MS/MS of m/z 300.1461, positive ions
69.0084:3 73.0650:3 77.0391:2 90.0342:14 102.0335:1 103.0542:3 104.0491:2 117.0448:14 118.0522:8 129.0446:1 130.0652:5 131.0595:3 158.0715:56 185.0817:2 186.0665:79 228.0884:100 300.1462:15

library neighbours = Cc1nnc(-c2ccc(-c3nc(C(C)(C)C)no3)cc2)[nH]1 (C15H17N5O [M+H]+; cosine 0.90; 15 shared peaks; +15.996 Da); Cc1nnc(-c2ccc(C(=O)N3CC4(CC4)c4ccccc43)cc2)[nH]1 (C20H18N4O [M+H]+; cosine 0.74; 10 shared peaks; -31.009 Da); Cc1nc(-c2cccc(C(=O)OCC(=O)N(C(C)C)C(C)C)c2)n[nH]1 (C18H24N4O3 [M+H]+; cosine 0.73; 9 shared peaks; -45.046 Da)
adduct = [M+H]+
candidate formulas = C12H18FN5O3 (-1.8 ppm), C15H17N5O2 (+2.0 ppm), C9H19F2N5O4 (-5.6 ppm), C11H23ClFN3O3 (-7.9 ppm); 25 CHNOPSFCl formulas within 10 ppm
formula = C15H17N5O2
fragments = 228.0884 C11H10N5O+; 158.0715 C9H8N3+; 118.0522 C7H6N2+; 117.0448 C7H5N2+; 69.0084 C2HN2O+
diagnostic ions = 77.0391 = phenyl
rdbe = 10
smiles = COC(C)(C)c1noc(-c2ccc(-c3nnc(C)[nH]3)cc2)n1
name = 3-(2-methoxypropan-2-yl)-5-[4-(5-methyl-4H-1,2,4-triazol-3-yl)phenyl]-1,2,4-oxadiazole
instrument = Bruker timsTOF Pro 2
collision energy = stepped 20/40/60 eV
ccs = 183.3
